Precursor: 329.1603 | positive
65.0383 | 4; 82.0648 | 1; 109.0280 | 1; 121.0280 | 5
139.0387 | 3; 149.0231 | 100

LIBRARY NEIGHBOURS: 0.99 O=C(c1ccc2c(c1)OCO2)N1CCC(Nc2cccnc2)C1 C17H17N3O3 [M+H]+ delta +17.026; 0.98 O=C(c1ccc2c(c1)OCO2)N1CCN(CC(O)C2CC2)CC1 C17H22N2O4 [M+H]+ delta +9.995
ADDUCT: [M+H]+
NEUTRAL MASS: 328.1535
FORMULA: C17H20N4O3
SMILES: CCn1cnnc1C1CCN(C(=O)c2ccc3c(c2)OCO3)CC1
NAME: 1-(1,3-dioxaindane-5-carbonyl)-4-(4-ethyl-4H-1,2,4-triazol-3-yl)piperidine
INSTRUMENT: Orbitrap ID-X
COLLISION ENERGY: NCE 60
